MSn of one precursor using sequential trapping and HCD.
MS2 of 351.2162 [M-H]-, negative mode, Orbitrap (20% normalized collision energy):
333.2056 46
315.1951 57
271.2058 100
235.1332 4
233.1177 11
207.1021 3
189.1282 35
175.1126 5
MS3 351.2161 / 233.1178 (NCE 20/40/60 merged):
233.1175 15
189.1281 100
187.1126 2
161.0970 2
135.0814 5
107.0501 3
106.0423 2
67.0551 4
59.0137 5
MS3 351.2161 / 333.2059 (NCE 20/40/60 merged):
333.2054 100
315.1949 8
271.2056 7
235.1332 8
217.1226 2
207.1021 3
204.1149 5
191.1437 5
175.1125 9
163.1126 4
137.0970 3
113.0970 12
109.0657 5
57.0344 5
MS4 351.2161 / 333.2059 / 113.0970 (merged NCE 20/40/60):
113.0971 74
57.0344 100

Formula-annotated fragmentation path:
C20H31O5-, minus C6H14O2 gives C14H17O3-
C20H31O5-, minus H2O gives C20H29O4-, minus C13H16O3 gives C7H13O-
What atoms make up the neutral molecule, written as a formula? C20H32O5. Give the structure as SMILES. CCCCCC(O)C=CC1C(O)CC(=O)C1CC=CCCCC(=O)O. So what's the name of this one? Prostaglandin E2. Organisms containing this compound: Larix sibirica, Populus candicans, Populus balsamifera, among others.
